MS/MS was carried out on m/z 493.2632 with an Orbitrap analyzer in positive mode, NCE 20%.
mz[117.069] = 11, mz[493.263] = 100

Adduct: [M+H]+
Candidate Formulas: C28H36N4O2S (+0.1 ppm), C16H37FN6O10 (+0.8 ppm), C18H37N8O6P (-2.9 ppm), C29H37N2O3P (+3.5 ppm); 100 CHNOPSFCl formulas within 5 ppm
Formula: C28H36N4O2S
Class: Diazinanes / Piperazines
Smiles: O=C1C2C3CCC(C3)C2C(=O)N1CC1CCCCC1CN1CCN(c2nsc3ccccc23)CC1
Name: Lurasidone
